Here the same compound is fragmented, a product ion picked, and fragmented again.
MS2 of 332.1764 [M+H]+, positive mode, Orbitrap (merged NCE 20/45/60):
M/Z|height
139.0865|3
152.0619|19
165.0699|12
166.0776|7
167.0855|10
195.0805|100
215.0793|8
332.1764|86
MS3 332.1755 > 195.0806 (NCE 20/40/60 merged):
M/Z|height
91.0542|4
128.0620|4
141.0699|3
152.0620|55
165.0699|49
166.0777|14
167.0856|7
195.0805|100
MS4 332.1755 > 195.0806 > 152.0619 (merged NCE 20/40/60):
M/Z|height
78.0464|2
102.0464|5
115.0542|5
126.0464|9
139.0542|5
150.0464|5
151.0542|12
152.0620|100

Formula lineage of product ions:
C21H22N3O+ -(C7H11N3)-> C14H11O+ -(C2H3O)-> C12H8+
Question: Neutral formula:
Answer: C21H21N3O
Question: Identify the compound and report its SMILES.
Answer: Cn1nc2c(c1NC(=O)c1ccc(Cc3ccccc3)cc1)CCC2
